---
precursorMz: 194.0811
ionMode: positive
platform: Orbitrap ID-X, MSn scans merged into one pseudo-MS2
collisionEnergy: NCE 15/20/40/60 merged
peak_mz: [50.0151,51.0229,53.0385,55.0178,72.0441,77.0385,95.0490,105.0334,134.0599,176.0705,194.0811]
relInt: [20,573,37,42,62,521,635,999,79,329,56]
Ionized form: [M+H]+
Neutral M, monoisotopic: 193.0739
Which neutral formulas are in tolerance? C10H11NO3 (-0.4 ppm), C8H13F2NS (+0.8 ppm), C5H12ClN5O (+4.1 ppm)
Which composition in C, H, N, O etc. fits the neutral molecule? C10H11NO3
What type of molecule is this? Benzenoids / Benzene and substituted derivatives
Which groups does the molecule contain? carboxylic acid, amide, benzene ring
Q: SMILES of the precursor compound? O=C(O)CCNC(=O)c1ccccc1
Library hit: Betamipron
